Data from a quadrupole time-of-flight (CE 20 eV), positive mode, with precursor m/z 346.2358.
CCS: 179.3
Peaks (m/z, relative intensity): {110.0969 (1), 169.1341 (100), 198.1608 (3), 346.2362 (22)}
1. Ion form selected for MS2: [M+H]+
2. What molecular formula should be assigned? C17H27N7O
3. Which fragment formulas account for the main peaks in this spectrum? 198.1608 C10H20N3O+, 169.1341 C9H17N2O+
4. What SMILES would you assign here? CNC(=O)CN1CCC(CN(C)c2c(C)c(C)nc3ncnn23)CC1
